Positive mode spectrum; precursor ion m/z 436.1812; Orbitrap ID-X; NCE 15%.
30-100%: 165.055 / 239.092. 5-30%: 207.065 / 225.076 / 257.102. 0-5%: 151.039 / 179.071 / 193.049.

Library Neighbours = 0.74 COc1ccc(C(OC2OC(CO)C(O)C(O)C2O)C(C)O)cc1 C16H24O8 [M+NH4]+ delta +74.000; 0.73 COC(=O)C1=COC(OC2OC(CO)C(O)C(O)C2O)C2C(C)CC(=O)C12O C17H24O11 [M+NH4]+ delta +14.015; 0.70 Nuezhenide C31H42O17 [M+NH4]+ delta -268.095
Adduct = [M+NH4]+
Formula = C18H26O11
Precursor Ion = C18H30NO11+
Smiles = CC=C1C(OC2OC(CO)C(O)C(O)C2O)OC=C(C(=O)OC)C1CC(=O)OC
Name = oleoside dimethyl ester
Main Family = Oleaceae
